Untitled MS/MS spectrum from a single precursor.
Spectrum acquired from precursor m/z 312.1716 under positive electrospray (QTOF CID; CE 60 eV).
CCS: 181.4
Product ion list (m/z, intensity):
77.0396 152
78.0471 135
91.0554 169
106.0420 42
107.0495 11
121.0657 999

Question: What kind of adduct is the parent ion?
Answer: [M+H]+
Question: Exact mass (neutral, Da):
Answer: 311.1634
Question: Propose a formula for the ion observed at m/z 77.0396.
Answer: C6H5+
Question: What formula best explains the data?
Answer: C18H21N3O2
Question: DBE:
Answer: 10
Question: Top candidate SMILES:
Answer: COc1ccc(Cn2ccc(NC(=O)C3C4CCCC43)n2)cc1
